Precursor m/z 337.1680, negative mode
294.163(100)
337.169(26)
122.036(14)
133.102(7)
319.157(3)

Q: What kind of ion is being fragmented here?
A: [M-H]-
Q: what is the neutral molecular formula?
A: C19H22N4O2
Q: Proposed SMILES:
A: CC(C)c1ccc2c(c1)C(NC(=O)c1nccnc1C(N)=O)CCC2
Q: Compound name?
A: N2-[(1R)-7-(propan-2-yl)-1,2,3,4-tetrahydronaphthalen-1-yl]pyrazine-2,3-dicarboxamide
Q: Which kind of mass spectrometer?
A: Bruker timsTOF Pro 2
Q: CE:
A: 20/40 eV combined
Q: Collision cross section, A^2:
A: 186.0
